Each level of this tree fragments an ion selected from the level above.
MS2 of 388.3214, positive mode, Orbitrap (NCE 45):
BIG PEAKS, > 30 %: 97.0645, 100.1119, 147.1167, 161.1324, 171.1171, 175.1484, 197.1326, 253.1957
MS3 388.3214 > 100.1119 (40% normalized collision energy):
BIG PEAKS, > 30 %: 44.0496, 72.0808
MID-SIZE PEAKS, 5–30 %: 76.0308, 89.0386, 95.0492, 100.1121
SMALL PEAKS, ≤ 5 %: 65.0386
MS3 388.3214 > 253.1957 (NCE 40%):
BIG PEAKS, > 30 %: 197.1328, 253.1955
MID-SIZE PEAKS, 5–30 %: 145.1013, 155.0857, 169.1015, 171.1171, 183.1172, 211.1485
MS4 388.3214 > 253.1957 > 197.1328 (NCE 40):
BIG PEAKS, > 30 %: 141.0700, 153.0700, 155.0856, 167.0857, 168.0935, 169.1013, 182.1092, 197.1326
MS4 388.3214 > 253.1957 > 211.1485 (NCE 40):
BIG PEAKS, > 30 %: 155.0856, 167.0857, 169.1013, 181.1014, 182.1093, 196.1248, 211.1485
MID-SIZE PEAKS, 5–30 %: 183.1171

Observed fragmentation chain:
C25H42NO2+ -(C19H28O2)-> C6H14N+
C25H42NO2+ -(C6H17NO2)-> C19H25+ -(C4H8)-> C15H17+
C25H42NO2+ -(C6H17NO2)-> C19H25+ -(C3H6)-> C16H19+
Question: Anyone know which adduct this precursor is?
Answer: [M+H]+
Question: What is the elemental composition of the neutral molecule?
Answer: C25H41NO2
Question: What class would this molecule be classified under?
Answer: Lipids and lipid-like molecules > Steroids and steroid derivatives > Androstane steroids
Question: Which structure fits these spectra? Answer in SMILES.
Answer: C1CC(OCCN(CC)CC)CC2=CCC3C4CCC(=O)C4(C)CCC3C12C
